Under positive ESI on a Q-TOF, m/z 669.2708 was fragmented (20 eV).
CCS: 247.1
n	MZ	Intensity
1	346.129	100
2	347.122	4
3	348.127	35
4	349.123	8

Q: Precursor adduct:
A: [2M+Na]+
Q: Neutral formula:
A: C16H22ClN3O2
